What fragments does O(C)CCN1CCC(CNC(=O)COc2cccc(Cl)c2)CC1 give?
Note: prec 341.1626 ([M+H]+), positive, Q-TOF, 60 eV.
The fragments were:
* 82.066[28] C5H8N+
* 96.082[29] C6H10N+
* 98.097[42] C6H12N+
* 108.081[35] C7H10N+
* 110.097[100] C7H12N+
* 111.000[42] C6H4Cl+
* 124.113[39] C8H14N+
* 156.139[38] C9H18NO+
Ion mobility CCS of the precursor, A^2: 174.4
